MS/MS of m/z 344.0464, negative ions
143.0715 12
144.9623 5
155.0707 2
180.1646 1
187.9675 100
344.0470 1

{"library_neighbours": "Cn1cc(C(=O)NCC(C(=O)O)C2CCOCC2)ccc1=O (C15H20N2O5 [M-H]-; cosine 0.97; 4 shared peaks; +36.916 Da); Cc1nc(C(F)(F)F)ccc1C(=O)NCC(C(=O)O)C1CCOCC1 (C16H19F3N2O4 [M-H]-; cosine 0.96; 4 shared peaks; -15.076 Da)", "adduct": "[M-H]-", "neutral_mass": "345.0535", "formula": "C15H17Cl2NO4", "groups": "carboxylic acid, amide, benzene ring, aryl chloride", "smiles": "O=C(NCC(C(=O)O)C1CCOCC1)c1cc(Cl)cc(Cl)c1", "instrument": "Bruker timsTOF Pro 2", "collision_energy": "40 eV", "ccs": "181.3"}
